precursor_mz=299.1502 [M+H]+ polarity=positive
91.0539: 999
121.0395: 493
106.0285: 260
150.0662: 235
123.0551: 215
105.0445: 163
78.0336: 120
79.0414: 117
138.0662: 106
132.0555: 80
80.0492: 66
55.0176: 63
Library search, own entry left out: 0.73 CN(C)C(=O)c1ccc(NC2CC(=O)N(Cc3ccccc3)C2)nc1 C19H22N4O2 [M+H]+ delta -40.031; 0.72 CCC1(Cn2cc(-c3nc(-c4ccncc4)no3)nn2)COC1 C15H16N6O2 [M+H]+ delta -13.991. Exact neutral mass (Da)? 298.1430. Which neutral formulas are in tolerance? C16H18N4O2 (-0.2 ppm), C16H26OS2 (+1.4 ppm), C11H19ClN8 (+2.7 ppm); 15 CHNOPSFCl formulas within 5 ppm. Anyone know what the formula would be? C16H18N4O2. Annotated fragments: 150.0662 C7H8N3O+; 123.0551 C6H7N2O+; 121.0395 C6H5N2O+; 106.0285 C6H4NO+; 105.0445 C6H5N2+; 91.0539 C7H7+; 79.0414 C5H5N+; 78.0336 C5H4N+. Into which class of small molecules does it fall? Pyridines and derivatives / Pyridinecarboxylic acids and derivatives. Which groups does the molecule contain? amide, benzene ring, pyridine. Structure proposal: C(CC(=O)NCc1ccccc1)NNC(=O)c1ccncc1. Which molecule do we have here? Nialamide. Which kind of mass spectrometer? Orbitrap ID-X. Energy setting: NCE 60%.
